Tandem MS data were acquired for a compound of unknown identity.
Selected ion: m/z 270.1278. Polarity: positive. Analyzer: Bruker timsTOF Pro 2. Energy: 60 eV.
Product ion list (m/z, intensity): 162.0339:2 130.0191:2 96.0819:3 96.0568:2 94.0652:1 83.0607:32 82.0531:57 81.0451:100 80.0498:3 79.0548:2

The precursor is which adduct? [M+H]+. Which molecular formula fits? C12H19N3O2S. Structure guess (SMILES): Cn1cnc(S(=O)(=O)N2CCC(C3CC3)CC2)c1.
